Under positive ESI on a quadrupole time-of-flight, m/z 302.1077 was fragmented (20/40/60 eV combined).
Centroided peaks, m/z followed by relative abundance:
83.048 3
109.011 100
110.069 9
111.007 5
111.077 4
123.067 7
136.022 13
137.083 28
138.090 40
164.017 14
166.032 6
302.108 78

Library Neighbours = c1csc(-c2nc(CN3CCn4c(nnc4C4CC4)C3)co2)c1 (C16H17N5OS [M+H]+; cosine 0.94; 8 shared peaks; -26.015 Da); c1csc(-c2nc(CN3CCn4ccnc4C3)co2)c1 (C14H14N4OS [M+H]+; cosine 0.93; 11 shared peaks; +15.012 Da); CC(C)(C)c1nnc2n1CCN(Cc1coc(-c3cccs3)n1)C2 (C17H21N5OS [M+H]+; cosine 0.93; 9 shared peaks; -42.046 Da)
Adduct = [M+H]+
Formula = C14H15N5OS
Smiles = Cc1nnc2n1CCN(Cc1coc(-c3cccs3)n1)C2
